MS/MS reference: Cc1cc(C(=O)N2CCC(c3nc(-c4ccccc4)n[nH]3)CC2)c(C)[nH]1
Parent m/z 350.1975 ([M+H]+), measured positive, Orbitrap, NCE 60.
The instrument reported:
W (0-5%): 67.054 [C5H7+] 94.065 [C6H8N+] 119.085 212.118 [C13H14N3+]
M (5-30%): 227.129 [C13H15N4+] 229.145 [C13H17N4+]
S (30-100%): 122.060 [C7H8NO+]
